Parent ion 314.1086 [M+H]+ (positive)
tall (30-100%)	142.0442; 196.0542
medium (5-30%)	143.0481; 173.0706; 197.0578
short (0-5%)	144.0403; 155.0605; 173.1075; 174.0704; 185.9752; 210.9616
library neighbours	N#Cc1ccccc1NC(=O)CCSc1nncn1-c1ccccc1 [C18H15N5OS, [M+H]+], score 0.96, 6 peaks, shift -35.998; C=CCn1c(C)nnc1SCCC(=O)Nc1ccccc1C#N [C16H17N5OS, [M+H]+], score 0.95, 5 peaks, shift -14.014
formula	C15H15N5OS
smiles	N#Cc1ccccc1NC(=O)CCSc1nncn1C1CC1
instrument	Bruker timsTOF Pro 2
collision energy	20 eV
ccs	164.6
